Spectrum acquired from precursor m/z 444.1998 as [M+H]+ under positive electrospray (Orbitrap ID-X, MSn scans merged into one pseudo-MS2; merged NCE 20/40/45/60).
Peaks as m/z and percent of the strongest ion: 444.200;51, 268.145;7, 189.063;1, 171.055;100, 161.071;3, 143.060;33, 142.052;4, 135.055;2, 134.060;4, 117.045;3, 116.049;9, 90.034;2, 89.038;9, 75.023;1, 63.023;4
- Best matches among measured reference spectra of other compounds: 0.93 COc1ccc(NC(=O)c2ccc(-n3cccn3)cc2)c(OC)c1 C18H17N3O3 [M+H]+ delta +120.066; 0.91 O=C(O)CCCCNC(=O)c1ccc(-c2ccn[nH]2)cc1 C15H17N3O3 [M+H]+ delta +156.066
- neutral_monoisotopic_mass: 443.1933
- Possible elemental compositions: C13H31ClN9O4P (0.0 ppm), C20H31ClFN5OS (+0.8 ppm), C23H24F3N5O (-1.7 ppm), C15H26ClF4N9 (-2.4 ppm), C20H33N3O4S2 (+2.9 ppm); 70 CHNOPSFCl formulas within 5 ppm
- Formula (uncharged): C23H24F3N5O
- Peak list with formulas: 268.145 C16H18N3O+; 171.055 C10H7N2O+; 143.060 C9H7N2+; 134.060 C8H8NO+; 117.045 C7H5N2+; 116.049 C8H6N+; 89.038 C7H5+; 63.023 C5H3+
- Anyone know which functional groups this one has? amide; benzene ring; pyridine; piperidine; pyrazole; trifluoromethyl
- Structure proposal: c1ccc(C(=O)N2CCC(CN(C)c3cc(C(F)(F)F)ccn3)CC2)cc1-n1cccn1
